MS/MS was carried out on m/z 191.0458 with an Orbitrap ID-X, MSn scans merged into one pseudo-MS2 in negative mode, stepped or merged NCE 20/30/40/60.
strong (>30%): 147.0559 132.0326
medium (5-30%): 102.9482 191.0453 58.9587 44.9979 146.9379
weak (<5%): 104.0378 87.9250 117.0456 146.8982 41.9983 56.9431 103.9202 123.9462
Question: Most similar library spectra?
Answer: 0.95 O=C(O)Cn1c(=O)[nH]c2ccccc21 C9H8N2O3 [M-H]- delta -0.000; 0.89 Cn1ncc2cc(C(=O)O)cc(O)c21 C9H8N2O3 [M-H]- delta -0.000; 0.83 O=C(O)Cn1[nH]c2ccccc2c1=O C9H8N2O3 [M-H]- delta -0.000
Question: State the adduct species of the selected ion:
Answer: [M-H]-
Question: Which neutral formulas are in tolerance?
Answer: C7H10F2N2S (-1.0 ppm), C9H8N2O3 (-2.2 ppm)
Question: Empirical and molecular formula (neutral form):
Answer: C9H8N2O3
Question: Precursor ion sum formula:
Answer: C9H7N2O3-
Question: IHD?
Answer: 7
Question: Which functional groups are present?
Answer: carboxylic acid; benzene ring; imidazole
Question: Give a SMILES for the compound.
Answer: Cn1c(=O)[nH]c2cc(C(=O)O)ccc21
